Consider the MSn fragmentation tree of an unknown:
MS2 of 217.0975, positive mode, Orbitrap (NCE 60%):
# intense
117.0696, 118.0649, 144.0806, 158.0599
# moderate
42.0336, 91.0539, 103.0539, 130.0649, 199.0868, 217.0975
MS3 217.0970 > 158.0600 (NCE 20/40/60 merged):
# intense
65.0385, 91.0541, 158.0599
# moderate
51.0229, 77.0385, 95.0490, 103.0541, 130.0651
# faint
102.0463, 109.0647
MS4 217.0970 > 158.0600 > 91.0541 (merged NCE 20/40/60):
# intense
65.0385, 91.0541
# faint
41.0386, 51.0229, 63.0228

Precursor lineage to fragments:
C12H13N2O2+ -(C2H5NO)-> C10H8NO+ -(C3HNO)-> C7H7+
Q: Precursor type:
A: [M+H]+
Q: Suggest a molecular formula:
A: C12H12N2O2
Q: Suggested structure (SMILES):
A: Cc1cccc(-c2nc(C(=O)O)c(C)[nH]2)c1
